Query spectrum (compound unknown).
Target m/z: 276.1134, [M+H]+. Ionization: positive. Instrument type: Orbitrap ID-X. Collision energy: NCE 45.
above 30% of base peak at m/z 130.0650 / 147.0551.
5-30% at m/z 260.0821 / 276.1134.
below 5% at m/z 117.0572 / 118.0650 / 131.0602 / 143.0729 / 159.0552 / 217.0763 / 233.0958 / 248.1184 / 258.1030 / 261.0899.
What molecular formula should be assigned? C17H13N3O. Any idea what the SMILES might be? Cn1cc(C=C2C(=O)Nc3cccnc32)c2ccccc21.
